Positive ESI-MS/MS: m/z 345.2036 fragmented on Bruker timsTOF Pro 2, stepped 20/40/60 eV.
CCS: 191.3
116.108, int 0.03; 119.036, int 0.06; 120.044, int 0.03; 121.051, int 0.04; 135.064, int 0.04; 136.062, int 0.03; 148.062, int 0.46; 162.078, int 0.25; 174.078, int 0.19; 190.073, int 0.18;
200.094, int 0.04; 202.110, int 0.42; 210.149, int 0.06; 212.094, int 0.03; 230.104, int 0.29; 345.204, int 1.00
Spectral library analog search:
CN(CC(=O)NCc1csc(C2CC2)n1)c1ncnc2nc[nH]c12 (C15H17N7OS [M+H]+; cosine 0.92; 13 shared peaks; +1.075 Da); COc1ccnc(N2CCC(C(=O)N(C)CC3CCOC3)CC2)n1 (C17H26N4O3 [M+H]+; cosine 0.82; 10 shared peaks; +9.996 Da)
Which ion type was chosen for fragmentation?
[M+H]+
Candidate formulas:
C17H24N6O2 (+0.7 ppm), C14H25FN6O3 (-2.6 ppm), C14H28N6O2S (-9.1 ppm); 37 CHNOPSFCl formulas within 10 ppm
What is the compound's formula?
C17H24N6O2
Annotated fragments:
230.104 C11H12N5O+; 202.110 C10H12N5+; 148.062 C6H6N5+
Identify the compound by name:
6-[4-(2,6-dimethylmorpholine-4-carbonyl)piperidin-1-yl]-7H-purine
Write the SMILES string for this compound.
CC1CN(C(=O)C2CCN(c3ncnc4nc[nH]c34)CC2)CC(C)O1
